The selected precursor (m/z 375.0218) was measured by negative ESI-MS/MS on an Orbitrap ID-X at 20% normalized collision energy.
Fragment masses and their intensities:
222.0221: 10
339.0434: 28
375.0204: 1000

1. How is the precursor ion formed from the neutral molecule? [M-H]-
2. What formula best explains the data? C17H11Cl2FN4O
3. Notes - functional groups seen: amide, aniline nitrogen, benzene ring, pyrimidine, aryl fluoride, aryl chloride
4. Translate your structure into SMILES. c1cc(Nc2nc(Cl)ncc2F)ccc1C(=O)Nc1ccccc1Cl
